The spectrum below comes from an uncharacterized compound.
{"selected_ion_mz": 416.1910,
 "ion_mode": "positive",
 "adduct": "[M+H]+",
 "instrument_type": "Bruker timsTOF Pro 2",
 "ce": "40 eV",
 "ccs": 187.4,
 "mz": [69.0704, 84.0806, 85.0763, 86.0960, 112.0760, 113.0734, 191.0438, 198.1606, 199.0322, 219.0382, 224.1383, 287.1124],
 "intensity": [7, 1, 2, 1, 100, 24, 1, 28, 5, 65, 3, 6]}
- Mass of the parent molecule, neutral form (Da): 415.1831
- Which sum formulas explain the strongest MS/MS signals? 287.1124 C12H14F3N4O+; 219.0382 C8H6F3N2O2+; 198.1606 C10H20N3O+; 112.0760 C6H10NO+; 69.0704 C5H9+
- Seeing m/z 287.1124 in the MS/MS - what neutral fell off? C6H11NO2
- What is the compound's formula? C18H24F3N5O3
- Top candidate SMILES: C(=O)(N1CCCCC1)N1CCN(C(=O)Nc2cccn(CC(F)(F)F)c2=O)CC1
